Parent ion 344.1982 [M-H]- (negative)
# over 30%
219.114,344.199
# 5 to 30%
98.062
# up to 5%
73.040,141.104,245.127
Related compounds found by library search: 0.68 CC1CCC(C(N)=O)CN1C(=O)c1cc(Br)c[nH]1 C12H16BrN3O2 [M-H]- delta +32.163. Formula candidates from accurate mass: C19H27N3O3 (+0.7 ppm), C12H27N9OS (-1.3 ppm), C16H31N3O3S (-9.1 ppm), C15H31N5S2 (+9.8 ppm); 27 CHNOPSFCl formulas within 10 ppm. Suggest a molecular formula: C19H27N3O3. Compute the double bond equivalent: 8. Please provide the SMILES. C1(C(N)=O)CCC(C)N(C(=O)CNC(=O)CCc2ccc(C)cc2)C1. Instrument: Bruker timsTOF Pro 2. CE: 20/40/60 eV combined. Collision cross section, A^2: 185.1.
